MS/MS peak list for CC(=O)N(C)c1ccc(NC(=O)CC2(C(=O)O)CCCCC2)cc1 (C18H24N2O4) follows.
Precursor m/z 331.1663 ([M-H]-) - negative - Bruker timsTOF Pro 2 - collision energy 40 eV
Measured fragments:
148.064 <1.000> "C8H8N2O-"
163.088 <0.871> "C9H11N2O-"
133.040 <0.192>
287.176 <0.170> "C17H23N2O2-"
167.071 <0.107> "C9H11O3-"
175.051 <0.071> "C9H7N2O2-"
257.129 <0.037> "C15H17N2O2-"
313.155 <0.036> "C18H21N2O3-"
123.081 <0.031> "C8H11O-"
95.086 <0.030> "C7H11-"
